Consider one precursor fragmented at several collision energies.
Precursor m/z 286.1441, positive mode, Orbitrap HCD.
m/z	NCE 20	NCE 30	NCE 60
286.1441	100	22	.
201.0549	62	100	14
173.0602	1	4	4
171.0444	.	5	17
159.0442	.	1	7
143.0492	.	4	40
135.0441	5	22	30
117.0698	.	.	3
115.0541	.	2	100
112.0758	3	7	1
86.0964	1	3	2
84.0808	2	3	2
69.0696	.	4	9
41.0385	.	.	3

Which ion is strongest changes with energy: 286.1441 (C17H20NO3+) at the low end, 115.0541 (C9H7+) at the high end.
1. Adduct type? [M+H]+
2. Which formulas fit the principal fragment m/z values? 201.0549 C12H9O3+, 171.0444 C11H7O2+, 143.0492 C10H7O+, 135.0441 C8H7O2+, 115.0541 C9H7+
3. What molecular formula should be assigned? C17H19NO3
4. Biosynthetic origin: Alkaloids > Lysine alkaloids
5. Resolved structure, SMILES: C(=O)(C=CC=Cc1ccc2c(c1)OCO2)N1CCCCC1
6. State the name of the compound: piperine
